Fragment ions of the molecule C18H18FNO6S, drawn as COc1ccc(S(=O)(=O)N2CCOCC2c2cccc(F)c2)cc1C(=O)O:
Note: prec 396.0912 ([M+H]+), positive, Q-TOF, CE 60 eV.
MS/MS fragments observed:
- Tall: 97.047 / 178.017 / 179.060 / 189.034
- Medium: 91.054 / 178.025 / 185.037 / 190.049
